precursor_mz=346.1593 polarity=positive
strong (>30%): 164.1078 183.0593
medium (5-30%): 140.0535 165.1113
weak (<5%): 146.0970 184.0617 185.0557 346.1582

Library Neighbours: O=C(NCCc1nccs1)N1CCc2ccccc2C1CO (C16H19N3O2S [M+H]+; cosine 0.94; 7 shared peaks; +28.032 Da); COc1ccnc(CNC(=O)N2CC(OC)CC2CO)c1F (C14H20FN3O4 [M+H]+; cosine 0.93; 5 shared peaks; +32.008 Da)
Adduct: [M+H]+
Candidate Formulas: C18H23N3O2S (+2.7 ppm), C12H23ClF3N5O (-6.7 ppm), C15H24F5NS (-8.5 ppm), C14H27Cl2F2N3 (-8.7 ppm), C17H22F3NO3 (-9.1 ppm); 59 CHNOPSFCl formulas within 10 ppm
Formula: C18H23N3O2S
Smiles: CCc1cnc(C(C)NC(=O)N2CCc3ccccc3C2CO)s1
Instrument: Bruker timsTOF Pro 2
Collision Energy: 20 eV
Ccs: 184.8
